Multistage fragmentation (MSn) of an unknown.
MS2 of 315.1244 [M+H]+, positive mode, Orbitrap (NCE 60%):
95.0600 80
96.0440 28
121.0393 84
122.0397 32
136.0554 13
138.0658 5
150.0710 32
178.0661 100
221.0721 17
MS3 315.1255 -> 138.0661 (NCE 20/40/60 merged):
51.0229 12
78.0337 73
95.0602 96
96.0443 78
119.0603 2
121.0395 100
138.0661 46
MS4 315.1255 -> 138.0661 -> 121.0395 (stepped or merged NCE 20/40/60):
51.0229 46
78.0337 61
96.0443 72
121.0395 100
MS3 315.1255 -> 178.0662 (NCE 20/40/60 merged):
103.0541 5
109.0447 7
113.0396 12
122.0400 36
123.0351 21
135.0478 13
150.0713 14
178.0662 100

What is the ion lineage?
C16H16FN4O2+ -(C10H8FNO)-> C6H8N3O+ -(H3N)-> C6H5N2O+
C16H16FN4O2+ -(C6H7N3O)-> C10H9FNO+
- what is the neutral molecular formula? C16H15FN4O2
- Proposed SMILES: O=C(Nc1ccccn1)NC1CC(=O)N(c2ccc(F)cc2)C1
